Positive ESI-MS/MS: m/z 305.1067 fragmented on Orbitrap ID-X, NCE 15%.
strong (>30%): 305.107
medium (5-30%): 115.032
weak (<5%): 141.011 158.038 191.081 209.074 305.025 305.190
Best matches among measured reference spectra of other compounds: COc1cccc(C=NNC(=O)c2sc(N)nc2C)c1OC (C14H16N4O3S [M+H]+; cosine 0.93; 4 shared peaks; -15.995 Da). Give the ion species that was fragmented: [M+H]+. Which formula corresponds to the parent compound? C14H16N4O2S. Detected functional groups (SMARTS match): amide; benzene ring; thiazole. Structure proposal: CCOc1ccccc1C=NNC(=O)c1sc(N)nc1C.
